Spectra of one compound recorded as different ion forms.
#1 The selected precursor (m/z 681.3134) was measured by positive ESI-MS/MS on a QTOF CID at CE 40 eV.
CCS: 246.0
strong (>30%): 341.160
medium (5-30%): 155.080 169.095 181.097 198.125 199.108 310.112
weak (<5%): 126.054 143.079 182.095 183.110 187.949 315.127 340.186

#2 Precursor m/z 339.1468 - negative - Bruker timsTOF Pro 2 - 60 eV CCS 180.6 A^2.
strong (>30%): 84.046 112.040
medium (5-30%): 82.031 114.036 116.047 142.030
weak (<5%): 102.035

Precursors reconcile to 340.1531 from 681.3134 as [2M+H]+, 340.1541 from 339.1468 as [M-H]-.
formula: C18H20N4O3
fragments: from the [M-H]- precursor, 142.030 C9H4NO-, 114.036 C8H4N-, 112.040 C5H6NO2-, 84.046 C4H6NO-, 82.031 C4H4NO-
smiles: CNC(=O)C1CC(=O)N(C2CN(C(=O)Cc3cccc(C#N)c3)C2)C1
